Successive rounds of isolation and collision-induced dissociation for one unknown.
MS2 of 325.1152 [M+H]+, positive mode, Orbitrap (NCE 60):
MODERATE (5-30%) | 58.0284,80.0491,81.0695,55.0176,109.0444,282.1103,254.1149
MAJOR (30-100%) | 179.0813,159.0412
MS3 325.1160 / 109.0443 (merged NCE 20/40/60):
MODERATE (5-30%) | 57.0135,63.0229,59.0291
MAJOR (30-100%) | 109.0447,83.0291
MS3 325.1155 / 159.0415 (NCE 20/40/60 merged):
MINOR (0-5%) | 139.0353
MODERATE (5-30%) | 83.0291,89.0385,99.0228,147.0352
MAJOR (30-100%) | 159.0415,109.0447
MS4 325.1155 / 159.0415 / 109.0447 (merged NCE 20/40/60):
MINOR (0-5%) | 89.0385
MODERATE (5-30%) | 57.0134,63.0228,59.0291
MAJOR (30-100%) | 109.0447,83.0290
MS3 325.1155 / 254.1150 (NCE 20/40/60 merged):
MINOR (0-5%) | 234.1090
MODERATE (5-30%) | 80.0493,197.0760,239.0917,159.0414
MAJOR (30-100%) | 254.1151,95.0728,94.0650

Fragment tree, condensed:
C16H16F3N2O2+, minus C9H10F2N2O2 gives C7H6F+
C16H16F3N2O2+, minus C8H10N2O2 gives C8H6F3+, minus CF2 gives C7H6F+
C16H16F3N2O2+, minus C2HNO2 gives C14H15F3N+
formula	C16H15F3N2O2
smiles	CN1C(=O)NC(c2cccc(C(F)(F)F)c2)C2=C1CCCC2=O
name	1-methyl-4-[3-(trifluoromethyl)phenyl]-4,6,7,8-tetrahydroquinazoline-2,5(1H,3H)-dione
